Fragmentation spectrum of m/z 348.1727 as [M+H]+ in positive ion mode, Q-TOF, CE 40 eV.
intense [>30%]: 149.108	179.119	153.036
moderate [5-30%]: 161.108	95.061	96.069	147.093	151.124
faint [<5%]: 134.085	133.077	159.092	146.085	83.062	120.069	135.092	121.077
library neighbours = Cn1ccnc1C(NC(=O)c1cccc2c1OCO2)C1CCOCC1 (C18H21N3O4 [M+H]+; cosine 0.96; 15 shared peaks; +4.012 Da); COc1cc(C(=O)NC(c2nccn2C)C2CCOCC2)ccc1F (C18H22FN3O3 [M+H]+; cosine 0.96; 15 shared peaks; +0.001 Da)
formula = C18H22FN3O3
fragments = 153.036 C8H6FO2+, 96.069 C5H8N2+
groups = amide; methoxy; benzene ring; imidazole; aryl fluoride
smiles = c1cc(OC)cc(F)c1C(=O)NC(c1nccn1C)C1CCOCC1
